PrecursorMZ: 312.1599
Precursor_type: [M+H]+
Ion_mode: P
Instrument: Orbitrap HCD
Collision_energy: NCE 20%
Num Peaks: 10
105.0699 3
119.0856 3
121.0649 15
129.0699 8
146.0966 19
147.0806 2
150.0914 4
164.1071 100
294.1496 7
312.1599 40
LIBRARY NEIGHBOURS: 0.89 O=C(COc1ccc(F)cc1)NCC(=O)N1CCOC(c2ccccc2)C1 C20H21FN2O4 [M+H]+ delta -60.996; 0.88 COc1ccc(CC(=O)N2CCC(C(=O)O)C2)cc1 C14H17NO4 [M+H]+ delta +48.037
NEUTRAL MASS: 311.1521
CANDIDATE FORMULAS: C19H21NO3 (+1.5 ppm), C11H25N3O5S (+3.6 ppm), C13H22N5O2P (+4.9 ppm); 14 CHNOPSFCl formulas within 5 ppm
FORMULA: C19H21NO3
FRAGMENTS: 164.1071 C10H14NO+; 146.0966 C10H12N+; 121.0649 C8H9O+
GROUPS: amide; methoxy; benzene ring
SMILES: COc1ccc(CC(=O)NCC2Cc3ccccc3CO2)cc1
